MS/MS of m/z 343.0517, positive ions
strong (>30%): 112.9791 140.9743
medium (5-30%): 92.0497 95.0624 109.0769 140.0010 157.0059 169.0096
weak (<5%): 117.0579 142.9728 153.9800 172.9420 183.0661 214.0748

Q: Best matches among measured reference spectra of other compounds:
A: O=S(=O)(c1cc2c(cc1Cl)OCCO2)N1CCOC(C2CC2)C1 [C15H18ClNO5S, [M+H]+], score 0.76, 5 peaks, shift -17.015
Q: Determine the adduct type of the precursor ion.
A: [M+H]+
Q: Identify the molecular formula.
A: C14H15ClN2O4S
Q: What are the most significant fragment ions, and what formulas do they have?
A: 140.9743 C6H2ClO2+; 112.9791 C5H2ClO+; 109.0769 C6H9N2+
Q: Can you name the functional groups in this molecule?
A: nitrile, sulfonamide, benzene ring, aryl chloride
Q: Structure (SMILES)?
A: CC1(C)CC1(C#N)NS(=O)(=O)c1cc2c(cc1Cl)OCCO2
Q: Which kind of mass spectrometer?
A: Bruker timsTOF Pro 2
Q: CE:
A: 60 eV
Q: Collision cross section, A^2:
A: 250.6
